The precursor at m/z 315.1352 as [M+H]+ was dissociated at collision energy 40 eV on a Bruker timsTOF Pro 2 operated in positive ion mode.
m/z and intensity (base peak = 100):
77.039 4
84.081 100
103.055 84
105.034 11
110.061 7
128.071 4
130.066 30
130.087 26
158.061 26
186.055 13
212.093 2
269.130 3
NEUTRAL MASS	314.1267
PRECURSOR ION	C17H19N2O4+
FRAGMENTS	158.061 C10H8NO+; 130.066 C9H8N+; 84.081 C5H10N+
DIAGNOSTIC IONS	84.081 = tetrahydropyridinium (piperidine type), 77.039 = phenyl
FORMULA	C17H18N2O4
RDBE	10
GROUPS	carboxylic acid; amide; benzene ring; piperidine
SMILES	O=C(O)C1CCCCN1C(=O)Cc1coc(-c2ccccc2)n1
